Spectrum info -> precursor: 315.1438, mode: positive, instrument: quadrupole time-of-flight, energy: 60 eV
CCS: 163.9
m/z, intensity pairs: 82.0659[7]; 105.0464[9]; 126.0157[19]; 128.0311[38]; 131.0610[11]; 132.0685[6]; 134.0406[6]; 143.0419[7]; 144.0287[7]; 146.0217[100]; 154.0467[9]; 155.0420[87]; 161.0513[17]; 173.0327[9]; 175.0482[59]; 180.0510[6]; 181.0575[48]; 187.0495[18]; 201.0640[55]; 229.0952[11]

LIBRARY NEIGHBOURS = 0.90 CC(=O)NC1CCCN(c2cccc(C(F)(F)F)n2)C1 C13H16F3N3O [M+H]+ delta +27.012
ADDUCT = [M+H]+
FORMULA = C14H17F3N4O
FRAGMENTS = 175.0482 C7H6F3N2+; 155.0420 C7H5F2N2+; 146.0217 C6H3F3N+
SMILES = O=C1NCCN1C1CCCN(c2cccc(C(F)(F)F)n2)C1
